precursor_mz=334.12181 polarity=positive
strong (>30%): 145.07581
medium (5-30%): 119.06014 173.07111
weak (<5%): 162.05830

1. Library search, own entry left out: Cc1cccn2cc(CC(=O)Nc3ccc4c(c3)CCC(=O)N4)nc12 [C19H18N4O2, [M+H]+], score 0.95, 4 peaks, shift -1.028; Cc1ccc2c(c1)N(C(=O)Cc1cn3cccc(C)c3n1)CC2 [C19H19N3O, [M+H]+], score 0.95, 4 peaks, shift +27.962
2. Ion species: [M+H]+
3. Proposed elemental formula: C16H19N3O3S
4. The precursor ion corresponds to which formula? C16H20N3O3S+
5. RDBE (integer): 9
6. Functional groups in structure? amide; sulfone; pyridine; pyrrolidine; imidazole
7. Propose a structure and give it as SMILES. Cc1cccn2cc(CC(=O)N3CC4CS(=O)(=O)CC4C3)nc12
8. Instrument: Orbitrap ID-X
9. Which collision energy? 60% (normalized)
